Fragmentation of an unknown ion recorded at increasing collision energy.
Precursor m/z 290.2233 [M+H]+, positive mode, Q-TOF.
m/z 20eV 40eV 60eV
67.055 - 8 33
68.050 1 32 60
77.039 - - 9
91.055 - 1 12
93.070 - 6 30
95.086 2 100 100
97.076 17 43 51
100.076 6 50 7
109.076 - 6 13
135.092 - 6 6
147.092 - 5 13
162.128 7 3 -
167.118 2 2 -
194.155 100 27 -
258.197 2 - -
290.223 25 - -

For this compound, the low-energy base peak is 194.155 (C12H20NO+) and the high-energy base peak is 95.086 (C7H11+).
Major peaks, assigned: 194.155 C12H20NO+, 147.092 C9H11N2+, 109.076 C6H9N2+, 100.076 C5H10NO+, 97.076 C5H9N2+, 95.086 C7H11+, 93.070 C7H9+, 91.055 C7H7+
Which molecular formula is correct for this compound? C17H27N3O
Proposed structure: COC1CC(c2nc(C)c(C)[nH]2)N(CC2=CCCCC2)C1
